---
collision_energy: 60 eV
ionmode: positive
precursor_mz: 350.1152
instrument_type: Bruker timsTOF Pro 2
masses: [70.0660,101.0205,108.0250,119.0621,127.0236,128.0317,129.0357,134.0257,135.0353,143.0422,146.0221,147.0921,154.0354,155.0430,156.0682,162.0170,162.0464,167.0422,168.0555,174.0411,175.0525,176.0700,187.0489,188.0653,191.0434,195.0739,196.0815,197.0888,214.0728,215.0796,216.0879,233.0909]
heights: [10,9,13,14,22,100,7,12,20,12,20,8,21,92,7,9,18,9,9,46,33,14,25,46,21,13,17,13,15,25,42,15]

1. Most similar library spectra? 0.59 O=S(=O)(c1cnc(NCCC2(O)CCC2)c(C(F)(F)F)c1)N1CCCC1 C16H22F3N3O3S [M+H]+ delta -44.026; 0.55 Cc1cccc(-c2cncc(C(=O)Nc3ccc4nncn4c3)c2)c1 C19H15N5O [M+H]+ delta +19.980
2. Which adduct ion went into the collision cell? [M+H]+
3. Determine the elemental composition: C14H18F3N3O2S
4. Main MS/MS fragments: 215.0796 C10H10F3N2+, 187.0489 C8H6F3N2+, 146.0221 C6H3F3N+
5. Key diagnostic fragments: 70.0660 = pyrrolinium (proline/pyrrolidine immonium)
6. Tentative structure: O=S(=O)(c1cnc(N2CCCC2)c(C(F)(F)F)c1)N1CCCC1
7. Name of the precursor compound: 2-(pyrrolidin-1-yl)-5-(pyrrolidine-1-sulfonyl)-3-(trifluoromethyl)pyridine
